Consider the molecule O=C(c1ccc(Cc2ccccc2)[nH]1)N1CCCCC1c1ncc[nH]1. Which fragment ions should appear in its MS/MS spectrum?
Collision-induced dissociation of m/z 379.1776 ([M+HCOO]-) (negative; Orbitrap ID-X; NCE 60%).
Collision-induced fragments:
peak(150.1030, 100); peak(156.0811, 90); peak(41.9981, 34); peak(106.0531, 15); peak(199.0870, 15); peak(133.0765, 7); peak(181.0765, 5); peak(121.0764, 4); peak(117.0452, 4); peak(148.0874, 3); peak(67.0296, 3); peak(44.9977, 3); peak(176.0823, 2)
